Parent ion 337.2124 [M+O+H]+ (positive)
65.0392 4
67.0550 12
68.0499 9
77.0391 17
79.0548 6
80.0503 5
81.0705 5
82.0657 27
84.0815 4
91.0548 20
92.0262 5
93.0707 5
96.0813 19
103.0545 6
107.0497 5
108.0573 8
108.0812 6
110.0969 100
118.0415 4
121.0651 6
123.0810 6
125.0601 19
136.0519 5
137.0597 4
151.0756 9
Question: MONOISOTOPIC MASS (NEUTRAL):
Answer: 320.2100
Question: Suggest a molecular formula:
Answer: C18H28N2O3
Question: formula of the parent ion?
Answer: C18H29N2O4+
Question: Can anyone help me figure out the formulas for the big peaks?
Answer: 125.0601 C7H9O2+; 110.0969 C7H12N+; 96.0813 C6H10N+; 91.0548 C7H7+; 82.0657 C5H8N+
Question: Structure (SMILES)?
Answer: COc1cccc(OCCNC2CCCC2N2CCC(O)C2)c1
Question: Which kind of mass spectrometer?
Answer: Bruker timsTOF Pro 2
Question: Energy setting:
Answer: 60 eV
Question: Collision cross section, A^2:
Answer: 179.2
